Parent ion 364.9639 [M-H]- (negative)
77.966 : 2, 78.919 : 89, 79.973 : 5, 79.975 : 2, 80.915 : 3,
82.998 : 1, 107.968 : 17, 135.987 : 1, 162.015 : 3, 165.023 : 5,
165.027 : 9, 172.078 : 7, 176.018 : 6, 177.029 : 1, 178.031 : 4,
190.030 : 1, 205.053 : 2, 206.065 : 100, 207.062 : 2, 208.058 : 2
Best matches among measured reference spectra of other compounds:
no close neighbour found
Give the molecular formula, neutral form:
C11H15BrN2O3S2
Give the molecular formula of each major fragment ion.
206.065 C11H12NOS-; 78.919 Br-
What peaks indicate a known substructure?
78.919 = bromide
Hydrogen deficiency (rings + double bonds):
5
Structural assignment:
C=C(C)CN(CC)C(=O)c1cc(S(N)(=O)=O)c(Br)s1
MS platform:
Bruker timsTOF Pro 2
Which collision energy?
40 eV
CCS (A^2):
174.2
